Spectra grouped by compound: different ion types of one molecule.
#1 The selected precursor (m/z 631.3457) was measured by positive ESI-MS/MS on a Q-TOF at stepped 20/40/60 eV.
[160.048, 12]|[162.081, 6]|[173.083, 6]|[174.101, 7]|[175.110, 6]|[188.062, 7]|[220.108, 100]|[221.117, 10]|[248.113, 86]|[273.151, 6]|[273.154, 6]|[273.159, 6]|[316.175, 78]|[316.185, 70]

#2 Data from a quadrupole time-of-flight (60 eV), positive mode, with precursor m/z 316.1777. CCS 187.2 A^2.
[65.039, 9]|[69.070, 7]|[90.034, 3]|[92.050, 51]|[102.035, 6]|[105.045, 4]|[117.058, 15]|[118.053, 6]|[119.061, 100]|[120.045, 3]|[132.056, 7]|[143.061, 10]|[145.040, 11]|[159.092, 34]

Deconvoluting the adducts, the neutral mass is 315.1692 from 631.3457 as [2M+H]+; 315.1704 from 316.1777 as [M+H]+.
formula: C16H21N5O2
fragments: from the [2M+H]+ precursor, 248.113 C11H14N5O2+
smiles: CCC(OC1CCCC1)C(=O)Nc1ccc(-c2nnn[nH]2)cc1
